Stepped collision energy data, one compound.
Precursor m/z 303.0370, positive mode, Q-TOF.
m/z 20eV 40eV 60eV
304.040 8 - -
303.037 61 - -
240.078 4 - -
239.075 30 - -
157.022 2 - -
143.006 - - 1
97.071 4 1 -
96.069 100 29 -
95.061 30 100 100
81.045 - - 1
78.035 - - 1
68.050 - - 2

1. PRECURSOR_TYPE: [M+H]+
2. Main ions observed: 96.069 C5H8N2+
3. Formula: C12H12ClFN2O2S
4. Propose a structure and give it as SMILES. Cn1nccc1CS(=O)(=O)Cc1c(F)cccc1Cl
